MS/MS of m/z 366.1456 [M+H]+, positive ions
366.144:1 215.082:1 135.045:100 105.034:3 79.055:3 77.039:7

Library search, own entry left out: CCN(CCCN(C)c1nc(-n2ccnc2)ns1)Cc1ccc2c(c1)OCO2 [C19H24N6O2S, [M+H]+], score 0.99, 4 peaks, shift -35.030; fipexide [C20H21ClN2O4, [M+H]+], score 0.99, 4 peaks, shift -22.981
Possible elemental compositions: C17H20FN3O5 (-1.0 ppm), C20H19N3O4 (+2.1 ppm), C23H18F3N (-2.2 ppm), C15H17F2N7O2 (-7.8 ppm), C10H23N9O2S2 (-9.0 ppm); 87 CHNOPSFCl formulas within 10 ppm
Which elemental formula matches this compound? C20H19N3O4
What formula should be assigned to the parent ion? C20H20N3O4+
Annotate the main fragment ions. 135.045 C8H7O2+, 105.034 C7H5O+, 77.039 C6H5+
Are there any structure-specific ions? 135.045 = methylenedioxybenzyl or methoxybenzoyl, 77.039 = phenyl
Groups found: amide; benzene ring
Can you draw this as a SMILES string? O=C(CCCc1nc(-c2ccccc2)no1)NCc1ccc2c(c1)OCO2
Which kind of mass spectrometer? Bruker timsTOF Pro 2
Which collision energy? stepped 20/40/60 eV
CCS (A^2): 190.1
